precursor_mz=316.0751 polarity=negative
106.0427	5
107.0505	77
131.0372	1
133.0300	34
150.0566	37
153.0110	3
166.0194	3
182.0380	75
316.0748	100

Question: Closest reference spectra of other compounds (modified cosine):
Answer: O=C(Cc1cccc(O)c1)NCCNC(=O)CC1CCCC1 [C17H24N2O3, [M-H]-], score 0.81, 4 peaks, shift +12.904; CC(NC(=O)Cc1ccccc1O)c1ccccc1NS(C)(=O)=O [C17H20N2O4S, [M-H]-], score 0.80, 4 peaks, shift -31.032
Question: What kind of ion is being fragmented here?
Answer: [M-H]-
Question: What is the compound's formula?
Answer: C17H16ClNO3
Question: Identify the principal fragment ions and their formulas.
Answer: 182.0380 C9H9ClNO-, 150.0566 C8H8NO2-, 107.0505 C7H7O-
Question: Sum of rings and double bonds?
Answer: 10
Question: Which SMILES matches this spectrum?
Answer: O=C(Cc1ccccc1O)NCc1cc(Cl)cc2c1OCC2
Question: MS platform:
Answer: Bruker timsTOF Pro 2
Question: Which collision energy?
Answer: stepped 20/40/60 eV
Question: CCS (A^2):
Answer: 172.0
